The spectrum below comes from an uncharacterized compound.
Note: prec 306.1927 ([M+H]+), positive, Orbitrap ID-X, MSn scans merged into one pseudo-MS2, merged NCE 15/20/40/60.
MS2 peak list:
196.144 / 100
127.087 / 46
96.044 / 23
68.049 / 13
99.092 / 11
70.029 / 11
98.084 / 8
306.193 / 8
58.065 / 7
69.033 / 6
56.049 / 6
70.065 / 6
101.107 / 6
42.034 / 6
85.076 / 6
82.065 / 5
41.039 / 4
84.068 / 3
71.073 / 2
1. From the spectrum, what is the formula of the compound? C15H23N5O2
2. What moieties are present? tertiary amine; urea; piperazine; pyrrolidine
3. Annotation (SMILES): Cc1ccc(OC2CCN(C(=O)N3CCN(C)CC3)C2)nn1
